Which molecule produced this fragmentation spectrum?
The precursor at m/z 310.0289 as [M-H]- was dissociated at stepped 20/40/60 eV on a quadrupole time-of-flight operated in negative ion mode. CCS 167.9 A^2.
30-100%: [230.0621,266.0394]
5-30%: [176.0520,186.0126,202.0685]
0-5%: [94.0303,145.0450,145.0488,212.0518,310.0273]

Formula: C14H11ClFNO4
Smiles: Cc1cc(C(=O)NCc2ccc(C(=O)O)o2)c(Cl)cc1F
Name: 5-{[(2-chloro-4-fluoro-5-methylphenyl)formamido]methyl}furan-2-carboxylic acid
